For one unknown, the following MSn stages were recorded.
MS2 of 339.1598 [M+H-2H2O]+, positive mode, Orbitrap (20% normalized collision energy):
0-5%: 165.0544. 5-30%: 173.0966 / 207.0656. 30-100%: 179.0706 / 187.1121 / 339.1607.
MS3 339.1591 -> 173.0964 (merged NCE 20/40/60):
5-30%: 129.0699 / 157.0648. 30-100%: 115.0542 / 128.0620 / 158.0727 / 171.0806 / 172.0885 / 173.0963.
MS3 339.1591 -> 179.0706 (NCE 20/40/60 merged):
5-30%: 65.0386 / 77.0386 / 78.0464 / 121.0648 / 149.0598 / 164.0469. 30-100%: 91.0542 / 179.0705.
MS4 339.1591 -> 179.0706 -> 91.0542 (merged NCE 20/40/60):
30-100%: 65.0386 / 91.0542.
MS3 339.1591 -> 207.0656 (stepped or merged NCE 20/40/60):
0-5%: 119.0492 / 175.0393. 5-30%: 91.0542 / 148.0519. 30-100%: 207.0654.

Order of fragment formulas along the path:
C21H23O4+ -(C9H10O3)-> C12H13O+
C21H23O4+ -(C11H12O)-> C10H11O3+ -(C3H4O3)-> C7H7+
What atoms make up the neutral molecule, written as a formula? C21H26O6
What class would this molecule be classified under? Phenylpropanoids and polyketides / Stilbenes
Structure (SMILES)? c12cc(CCc3ccc(OCC(O)C(C)(C)O)cc3)cc(OC)c1OCO2
